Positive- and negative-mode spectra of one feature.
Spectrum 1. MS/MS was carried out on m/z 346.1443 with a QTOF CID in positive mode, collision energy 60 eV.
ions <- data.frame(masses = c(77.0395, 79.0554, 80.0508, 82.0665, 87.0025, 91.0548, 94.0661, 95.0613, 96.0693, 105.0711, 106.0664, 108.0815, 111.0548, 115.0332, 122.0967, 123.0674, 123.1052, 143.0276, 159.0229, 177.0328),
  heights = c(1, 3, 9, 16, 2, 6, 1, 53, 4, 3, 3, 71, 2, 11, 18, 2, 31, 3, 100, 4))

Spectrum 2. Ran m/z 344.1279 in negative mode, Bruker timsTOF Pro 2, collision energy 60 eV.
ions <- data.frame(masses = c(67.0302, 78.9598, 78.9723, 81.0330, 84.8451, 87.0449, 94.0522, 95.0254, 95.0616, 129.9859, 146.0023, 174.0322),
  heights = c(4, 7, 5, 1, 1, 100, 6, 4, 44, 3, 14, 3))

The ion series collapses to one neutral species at 345.1370 from 346.1443 as [M+H]+; 345.1352 from 344.1279 as [M-H]-.
Which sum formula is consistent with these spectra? C14H23N3O5S. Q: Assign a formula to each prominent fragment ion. from the [M-H]- precursor, 146.0023 C3H4N3O2S-; 95.0616 C5H7N2-; 87.0449 C4H7O2-; 78.9723 HNO2S-; 67.0302 C3H3N2-. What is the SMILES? CCn1cnc(S(=O)(=O)N2CCC(O)(C(C)(C)C(=O)O)CC2)c1.
